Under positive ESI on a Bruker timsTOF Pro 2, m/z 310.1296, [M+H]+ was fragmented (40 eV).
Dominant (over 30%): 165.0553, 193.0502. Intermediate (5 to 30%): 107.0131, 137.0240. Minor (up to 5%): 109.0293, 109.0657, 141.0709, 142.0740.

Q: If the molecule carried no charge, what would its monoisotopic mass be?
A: 309.1212
Q: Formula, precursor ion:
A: C15H20NO6+
Q: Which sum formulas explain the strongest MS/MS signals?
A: 193.0502 C10H9O4+; 165.0553 C9H9O3+; 137.0240 C7H5O3+; 107.0131 C6H3O2+
Q: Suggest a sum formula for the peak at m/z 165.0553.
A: C9H9O3+
Q: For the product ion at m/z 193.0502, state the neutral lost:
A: C5H11NO2
Q: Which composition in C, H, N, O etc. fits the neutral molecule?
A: C15H19NO6
Q: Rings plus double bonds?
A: 7
Q: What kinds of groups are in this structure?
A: carboxylic acid; amide; methoxy; benzene ring
Q: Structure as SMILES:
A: COc1cc(C(=O)NCC(C)(C)C(=O)O)cc2c1OCCO2
Q: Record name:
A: 3-[(8-methoxy-2,3-dihydro-1,4-benzodioxin-6-yl)formamido]-2,2-dimethylpropanoic acid
